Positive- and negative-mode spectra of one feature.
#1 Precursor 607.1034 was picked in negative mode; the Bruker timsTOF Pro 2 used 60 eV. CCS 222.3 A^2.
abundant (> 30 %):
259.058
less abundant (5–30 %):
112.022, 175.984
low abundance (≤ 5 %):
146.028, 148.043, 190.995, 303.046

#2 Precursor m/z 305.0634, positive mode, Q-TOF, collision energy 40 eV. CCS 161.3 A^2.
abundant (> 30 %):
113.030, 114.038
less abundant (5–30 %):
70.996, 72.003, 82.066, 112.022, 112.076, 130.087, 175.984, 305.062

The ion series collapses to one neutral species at 304.0553 from 607.1034 as [2M-H]-, 304.0561 from 305.0634 as [M+H]+.
Question: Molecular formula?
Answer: C11H16N2O4S2
Question: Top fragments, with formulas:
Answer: from the [2M-H]- precursor, 259.058 C10H15N2O2S2-, 190.995 C5H7N2O2S2-, 175.984 C5H6NO2S2-, 146.028 C5H8NO2S-, 112.022 C5H6NS-
Question: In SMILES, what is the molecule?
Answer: Cc1nc(C)c(S(=O)(=O)N2CC(C)C(C(=O)O)C2)s1
Question: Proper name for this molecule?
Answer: rac-(3R,4R)-1-[(2,4-dimethyl-1,3-thiazol-5-yl)sulfonyl]-4-methylpyrrolidine-3-carboxylic acid
